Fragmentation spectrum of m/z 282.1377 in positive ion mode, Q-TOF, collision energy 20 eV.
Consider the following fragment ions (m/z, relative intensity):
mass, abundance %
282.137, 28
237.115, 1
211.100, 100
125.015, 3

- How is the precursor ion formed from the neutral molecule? [M+H]+
- Possible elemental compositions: C12H19N5OS (-2.2 ppm), C12H25ClNO2P (-2.6 ppm), C14H20ClN3O (+3.3 ppm), C7H14F3N9 (-7.1 ppm), C10H24N3O2PS (-8.0 ppm); 19 CHNOPSFCl formulas within 10 ppm
- Formula: C14H20ClN3O
- Peak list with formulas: 211.100 C11H16ClN2+
- Neutral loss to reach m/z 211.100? C3H5NO
- Give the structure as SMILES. CC(N)C(=O)N1CCN(Cc2cccc(Cl)c2)CC1
- Name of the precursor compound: 2-amino-1-{4-[(3-chlorophenyl)methyl]piperazin-1-yl}propan-1-one
